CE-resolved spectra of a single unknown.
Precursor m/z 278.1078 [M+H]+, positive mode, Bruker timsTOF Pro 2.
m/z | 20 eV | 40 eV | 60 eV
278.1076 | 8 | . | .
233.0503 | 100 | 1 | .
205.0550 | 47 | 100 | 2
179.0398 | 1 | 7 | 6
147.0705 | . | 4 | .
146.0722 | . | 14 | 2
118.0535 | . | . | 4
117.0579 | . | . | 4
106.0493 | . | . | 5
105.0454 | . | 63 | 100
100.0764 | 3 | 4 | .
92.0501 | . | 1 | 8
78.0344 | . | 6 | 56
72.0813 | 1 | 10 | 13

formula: C12H15N5OS
smiles: n1[nH]c(-c2ccccn2)nc1SC(C)C(=O)N(C)C
